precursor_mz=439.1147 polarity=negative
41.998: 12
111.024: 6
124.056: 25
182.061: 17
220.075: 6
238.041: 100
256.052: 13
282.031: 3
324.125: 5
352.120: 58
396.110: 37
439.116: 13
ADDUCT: [M+HCOO]-
FORMULA: C22H19FN2O2S
FRAGMENTS: 111.024 C9H3-
INSTRUMENT: Orbitrap ID-X
COLLISION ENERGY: stepped or merged NCE 20/30/60
